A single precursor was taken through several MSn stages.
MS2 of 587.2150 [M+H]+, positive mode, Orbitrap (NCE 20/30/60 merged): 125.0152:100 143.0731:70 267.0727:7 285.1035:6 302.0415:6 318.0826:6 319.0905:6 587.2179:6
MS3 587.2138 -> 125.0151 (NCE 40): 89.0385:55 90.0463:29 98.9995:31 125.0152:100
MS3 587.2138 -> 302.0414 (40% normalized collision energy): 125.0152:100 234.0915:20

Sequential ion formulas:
C34H36ClN2O3S+ -(C27H30N2O3S)-> C7H6Cl+
- What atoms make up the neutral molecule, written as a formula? C34H35ClN2O3S
- Structure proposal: CC(C)(Cc1c(SC(C)(C)C)c2cc(OCc3ccc4ccccc4n3)ccc2n1Cc1ccc(Cl)cc1)C(=O)O
- What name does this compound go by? Quiflapon
